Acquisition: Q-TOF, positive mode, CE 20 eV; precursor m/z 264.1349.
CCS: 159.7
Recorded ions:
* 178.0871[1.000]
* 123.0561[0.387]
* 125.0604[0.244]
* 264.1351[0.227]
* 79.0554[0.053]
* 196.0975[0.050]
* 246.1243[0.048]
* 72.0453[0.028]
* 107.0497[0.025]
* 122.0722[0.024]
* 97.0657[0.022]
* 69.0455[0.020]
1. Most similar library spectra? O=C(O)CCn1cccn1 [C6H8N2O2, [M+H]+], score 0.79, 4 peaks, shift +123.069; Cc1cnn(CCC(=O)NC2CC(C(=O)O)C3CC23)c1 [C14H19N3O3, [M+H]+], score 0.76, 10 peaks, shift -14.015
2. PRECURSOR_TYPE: [M+H]+
3. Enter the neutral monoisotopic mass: 263.1270
4. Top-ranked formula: C13H17N3O3
5. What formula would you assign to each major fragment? 196.0975 C10H14NO3+; 178.0871 C10H12NO2+; 125.0604 C7H9O2+; 123.0561 C6H7N2O+; 79.0554 C6H7+
6. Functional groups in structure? carboxylic acid, amide, pyrazole
7. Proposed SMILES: O=C(CCn1cccn1)NC1CC2CC2(C(=O)O)C1
